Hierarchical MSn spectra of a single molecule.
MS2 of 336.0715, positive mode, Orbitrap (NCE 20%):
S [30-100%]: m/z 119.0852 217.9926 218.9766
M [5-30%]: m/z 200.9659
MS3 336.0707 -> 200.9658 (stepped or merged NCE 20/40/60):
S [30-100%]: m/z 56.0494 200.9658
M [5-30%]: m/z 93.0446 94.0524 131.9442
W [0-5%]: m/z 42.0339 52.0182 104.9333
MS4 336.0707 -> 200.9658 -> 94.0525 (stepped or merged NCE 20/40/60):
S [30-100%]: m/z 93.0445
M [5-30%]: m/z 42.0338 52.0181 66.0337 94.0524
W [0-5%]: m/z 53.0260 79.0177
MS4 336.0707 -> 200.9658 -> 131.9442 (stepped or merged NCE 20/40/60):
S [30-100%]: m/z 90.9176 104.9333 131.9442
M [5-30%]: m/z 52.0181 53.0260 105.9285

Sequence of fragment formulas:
C15H19BrN3O+ -(C9H13N)-> C6H6BrN2O+ -(CBrO)-> C5H6N2+
Adduct: [M+H]+
Formula: C15H18BrN3O
Smiles: Cc1ccc(C(C)NC(=O)c2nn(C)c(C)c2Br)cc1
Name: 4-bromo-1,5-dimethyl-N-[1-(4-methylphenyl)ethyl]-1H-pyrazole-3-carboxamide
